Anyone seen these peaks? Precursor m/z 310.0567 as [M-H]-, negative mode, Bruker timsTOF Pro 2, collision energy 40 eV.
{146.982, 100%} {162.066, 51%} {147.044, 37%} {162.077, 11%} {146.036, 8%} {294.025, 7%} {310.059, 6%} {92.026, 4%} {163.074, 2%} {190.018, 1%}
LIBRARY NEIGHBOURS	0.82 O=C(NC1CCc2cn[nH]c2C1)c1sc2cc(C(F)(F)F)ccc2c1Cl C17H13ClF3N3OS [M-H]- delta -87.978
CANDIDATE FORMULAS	C14H12ClF2N3O (+0.9 ppm), C11H13ClF3N3O2 (-2.8 ppm), C10H13N7OS2 (+5.4 ppm), C9H17N3O5S2 (+9.7 ppm); 56 CHNOPSFCl formulas within 10 ppm
FORMULA	C14H12ClF2N3O
FRAGMENTS	294.025 C13H7ClF2N3O-; 162.066 C8H8N3O-; 147.044 C7H5N3O-; 146.982 C6H2ClF2-; 146.036 C7H4N3O-
SMILES	CC(C)c1ncc(NC(=O)c2cc(F)c(F)cc2Cl)cn1
NAME	2-chloro-4,5-difluoro-N-[2-(propan-2-yl)pyrimidin-5-yl]benzamide
